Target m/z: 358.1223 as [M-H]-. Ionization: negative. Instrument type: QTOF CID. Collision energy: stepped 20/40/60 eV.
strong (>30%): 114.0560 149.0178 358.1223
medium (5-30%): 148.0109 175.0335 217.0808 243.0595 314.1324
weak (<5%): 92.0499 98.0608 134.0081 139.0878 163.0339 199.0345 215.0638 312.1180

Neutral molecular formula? C18H21N3O3S. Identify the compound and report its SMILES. O=C(O)C1CCCN1C(=O)C1CCN(c2nc3ccccc3s2)CC1. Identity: 1-[1-(1,3-benzothiazol-2-yl)piperidine-4-carbonyl]pyrrolidine-2-carboxylic acid.
